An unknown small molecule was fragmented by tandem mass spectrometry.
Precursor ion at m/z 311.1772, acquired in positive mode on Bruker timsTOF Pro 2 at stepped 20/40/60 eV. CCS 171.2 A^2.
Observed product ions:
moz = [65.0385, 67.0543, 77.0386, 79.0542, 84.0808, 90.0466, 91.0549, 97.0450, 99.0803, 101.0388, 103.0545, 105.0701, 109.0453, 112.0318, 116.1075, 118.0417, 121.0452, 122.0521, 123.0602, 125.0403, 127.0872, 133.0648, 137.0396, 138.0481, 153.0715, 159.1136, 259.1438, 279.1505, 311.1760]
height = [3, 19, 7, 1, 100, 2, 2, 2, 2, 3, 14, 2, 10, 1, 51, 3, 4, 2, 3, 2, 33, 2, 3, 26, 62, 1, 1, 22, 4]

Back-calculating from [M+H]+, 311.1772 - 1.0073 yields a neutral mass of 310.1699 Da.
26 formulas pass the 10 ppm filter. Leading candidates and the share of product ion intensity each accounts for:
C16H23FN2O3 +2.1 ppm, 100%
C16H26N2O2S -5.1 ppm, 71%
C10H24FN6O2P +5.4 ppm, 71%
C19H22N2O2 +5.8 ppm, 95%
Anyone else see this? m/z 109.0453 fits C7H6F+ from C16H23FN2O3 but nothing from C19H22N2O2.
Chosen: C16H23FN2O3. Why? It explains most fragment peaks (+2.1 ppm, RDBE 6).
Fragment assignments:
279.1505 C15H20FN2O2+, loss of methanol (CH4O)
153.0715 C9H10FO+, loss of C7H14N2O2
138.0481 C8H7FO+, loss of C8H17N2O2
127.0872 C6H11N2O+, loss of C10H13FO2
116.1075 C6H14NO+, loss of C10H10FNO2
109.0453 C7H6F+, loss of C9H18N2O3; fluorobenzyl
103.0545 C8H7+, loss of C8H17FN2O3
84.0808 C5H10N+, loss of C11H14FNO3
67.0543 C5H7+, loss of C11H17FN2O3
Solution: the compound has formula C16H23FN2O3 and SMILES COc1cc(C(C)NC(=O)NCC2(OC)CCC2)ccc1F.
